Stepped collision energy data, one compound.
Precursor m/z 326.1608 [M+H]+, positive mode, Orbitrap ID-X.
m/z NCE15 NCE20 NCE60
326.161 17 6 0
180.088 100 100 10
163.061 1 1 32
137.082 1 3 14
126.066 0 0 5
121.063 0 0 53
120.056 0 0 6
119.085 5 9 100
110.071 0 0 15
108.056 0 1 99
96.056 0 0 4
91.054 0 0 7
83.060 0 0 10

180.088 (C7H10N5O+) dominates at low energy and 119.085 (C9H11+) at high energy.
Q: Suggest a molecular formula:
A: C17H19N5O2
Q: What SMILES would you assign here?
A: Cc1cc(-c2nnc(NC(=O)Cc3ccc(C)c(C)c3)o2)n(C)n1
